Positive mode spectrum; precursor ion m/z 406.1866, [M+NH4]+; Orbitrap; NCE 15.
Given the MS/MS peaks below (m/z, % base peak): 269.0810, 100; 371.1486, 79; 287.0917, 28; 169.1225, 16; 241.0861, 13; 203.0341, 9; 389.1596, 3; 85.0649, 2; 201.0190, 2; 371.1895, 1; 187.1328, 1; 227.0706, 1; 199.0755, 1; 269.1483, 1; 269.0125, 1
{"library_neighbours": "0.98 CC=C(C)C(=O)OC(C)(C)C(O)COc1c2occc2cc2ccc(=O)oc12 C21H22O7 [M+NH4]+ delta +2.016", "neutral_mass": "388.1522", "formula": "C21H24O7", "class": "Phenylpropanoids and polyketides > Coumarins and derivatives > Furanocoumarins", "smiles": "CC(C)CC(=O)OC(COc1c2occc2cc2ccc(=O)oc12)C(C)(C)O", "name": "Heraclenol 2'-O-isovalerate"}
